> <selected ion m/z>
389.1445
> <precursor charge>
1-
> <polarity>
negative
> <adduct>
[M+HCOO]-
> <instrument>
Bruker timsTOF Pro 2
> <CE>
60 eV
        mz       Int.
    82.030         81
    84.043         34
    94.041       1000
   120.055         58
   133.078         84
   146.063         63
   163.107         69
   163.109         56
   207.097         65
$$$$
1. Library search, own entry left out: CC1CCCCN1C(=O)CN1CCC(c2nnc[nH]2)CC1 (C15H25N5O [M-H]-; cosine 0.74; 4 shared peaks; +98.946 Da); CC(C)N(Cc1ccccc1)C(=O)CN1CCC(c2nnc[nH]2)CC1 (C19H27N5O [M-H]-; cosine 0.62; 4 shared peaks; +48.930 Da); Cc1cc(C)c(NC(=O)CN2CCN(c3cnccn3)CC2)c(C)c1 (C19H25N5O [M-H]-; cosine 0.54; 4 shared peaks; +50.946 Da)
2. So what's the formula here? C15H19F3N4O2
3. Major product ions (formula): 146.063 C6H9FNO2-; 133.078 C8H9N2-; 120.055 C6H6N3-; 94.041 C4H4N3-; 82.030 C4H4NO-
4. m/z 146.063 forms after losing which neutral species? C10H11F2N3O2
5. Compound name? 1-[1-(pyrazin-2-yl)piperidine-4-carbonyl]-3-(trifluoromethyl)pyrrolidin-3-ol
6. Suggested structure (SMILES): FC(F)(F)C1(O)CCN(C(=O)C2CCN(c3cnccn3)CC2)C1
